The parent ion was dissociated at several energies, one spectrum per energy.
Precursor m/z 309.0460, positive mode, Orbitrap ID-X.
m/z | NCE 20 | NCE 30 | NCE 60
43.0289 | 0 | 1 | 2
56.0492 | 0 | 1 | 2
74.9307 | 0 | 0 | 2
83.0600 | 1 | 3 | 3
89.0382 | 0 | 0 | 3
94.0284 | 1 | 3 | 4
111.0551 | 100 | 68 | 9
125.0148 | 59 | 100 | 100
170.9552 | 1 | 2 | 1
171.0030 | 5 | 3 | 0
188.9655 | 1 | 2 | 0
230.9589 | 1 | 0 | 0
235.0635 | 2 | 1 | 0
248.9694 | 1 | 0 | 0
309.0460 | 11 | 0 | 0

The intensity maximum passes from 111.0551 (C5H7N2O+) at low energy to 125.0148 (C7H6Cl+) at high energy.
{"adduct": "[M+H]+", "fragments": "125.0148 C7H6Cl+; 111.0551 C5H7N2O+", "formula": "C14H13ClN2O2S", "smiles": "O=C(CSCc1ccccc1Cl)NN=Cc1ccco1"}
